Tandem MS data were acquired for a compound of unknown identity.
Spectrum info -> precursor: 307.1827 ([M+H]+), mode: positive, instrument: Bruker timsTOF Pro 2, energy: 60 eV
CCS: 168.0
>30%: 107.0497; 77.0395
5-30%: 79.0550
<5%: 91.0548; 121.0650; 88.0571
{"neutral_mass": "306.1744", "precursor_ion": "C17H24FN2O2+", "formula": "C17H23FN2O2", "smiles": "NC(=O)C1CC(F)CN1Cc1ccccc1OC1CCCC1", "name": "(2S,4R)-1-{[2-(cyclopentyloxy)phenyl]methyl}-4-fluoropyrrolidine-2-carboxamide"}
